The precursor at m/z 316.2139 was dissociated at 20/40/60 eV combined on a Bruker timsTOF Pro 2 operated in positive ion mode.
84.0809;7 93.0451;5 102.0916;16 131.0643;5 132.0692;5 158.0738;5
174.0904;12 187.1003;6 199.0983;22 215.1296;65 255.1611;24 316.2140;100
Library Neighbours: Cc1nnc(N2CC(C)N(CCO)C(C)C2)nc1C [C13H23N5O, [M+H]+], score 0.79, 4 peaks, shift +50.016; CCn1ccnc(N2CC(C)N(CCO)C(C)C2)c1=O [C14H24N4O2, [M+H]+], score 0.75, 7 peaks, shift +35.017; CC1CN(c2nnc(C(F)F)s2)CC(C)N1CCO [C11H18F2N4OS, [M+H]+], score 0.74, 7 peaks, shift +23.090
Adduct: [M+H]+
Candidate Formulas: C17H25N5O (+2.3 ppm), C15H30N3O2P (-3.0 ppm), C16H29NO5 (+6.5 ppm), C14H29N5OS (-8.4 ppm); 10 CHNOPSFCl formulas within 10 ppm
Formula: C17H25N5O
Precursor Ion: C17H26N5O+
Fragments: 255.1611 C15H19N4+; 215.1296 C12H15N4+; 199.0983 C11H11N4+
Smiles: Cc1cnn(-c2cccc(N3CC(C)N(CCO)C(C)C3)n2)c1
